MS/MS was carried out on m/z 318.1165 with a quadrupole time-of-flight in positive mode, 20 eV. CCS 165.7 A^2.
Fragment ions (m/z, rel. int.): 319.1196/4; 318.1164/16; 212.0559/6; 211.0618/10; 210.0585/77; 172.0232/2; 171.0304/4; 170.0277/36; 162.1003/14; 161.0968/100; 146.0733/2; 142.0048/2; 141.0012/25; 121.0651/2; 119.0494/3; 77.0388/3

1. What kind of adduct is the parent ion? [M+H]+
2. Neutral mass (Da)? 317.1086
3. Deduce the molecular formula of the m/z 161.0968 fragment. C11H13O+
4. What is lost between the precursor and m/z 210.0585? C7H8O
5. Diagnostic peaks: 77.0388 = phenyl
6. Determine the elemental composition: C17H19NO3S
7. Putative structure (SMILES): c1ccc(OC)c(C2CCN(S(=O)(=O)c3ccccc3)C2)c1
